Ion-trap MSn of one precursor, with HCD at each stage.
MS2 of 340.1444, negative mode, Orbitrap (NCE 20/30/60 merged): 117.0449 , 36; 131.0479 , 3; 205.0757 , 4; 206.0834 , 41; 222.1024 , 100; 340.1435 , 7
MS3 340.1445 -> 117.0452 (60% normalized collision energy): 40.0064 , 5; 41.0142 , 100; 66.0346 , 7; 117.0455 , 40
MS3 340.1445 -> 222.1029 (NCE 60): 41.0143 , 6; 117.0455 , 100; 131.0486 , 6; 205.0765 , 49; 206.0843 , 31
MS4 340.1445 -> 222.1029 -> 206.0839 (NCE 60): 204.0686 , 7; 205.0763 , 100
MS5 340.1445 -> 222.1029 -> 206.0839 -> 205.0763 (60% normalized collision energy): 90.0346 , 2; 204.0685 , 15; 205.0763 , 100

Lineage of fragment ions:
C22H18N3O- -(C15H13NO)-> C7H5N2-
C22H18N3O- -(C8H6O)-> C14H12N3- -(H2N)-> C14H10N2- -(H)-> C14H9N2-
{"adduct": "[M-H]-", "formula": "C22H19N3O", "smiles": "O=C(Cc1ccccc1)NC(c1ccccc1)c1nc2ccccc2[nH]1"}
